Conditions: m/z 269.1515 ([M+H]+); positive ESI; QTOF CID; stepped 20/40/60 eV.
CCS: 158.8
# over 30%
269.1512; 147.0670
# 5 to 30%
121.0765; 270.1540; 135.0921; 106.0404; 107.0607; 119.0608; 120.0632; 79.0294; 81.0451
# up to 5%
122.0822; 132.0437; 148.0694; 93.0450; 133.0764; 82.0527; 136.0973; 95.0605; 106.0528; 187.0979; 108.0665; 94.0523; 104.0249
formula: C14H16N6
smiles: CN(CC1CCc2nccn2C1)c1nccnc1C#N
name: 3-[({5H,6H,7H,8H-imidazo[1,2-a]pyridin-6-yl}methyl)(methyl)amino]pyrazine-2-carbonitrile
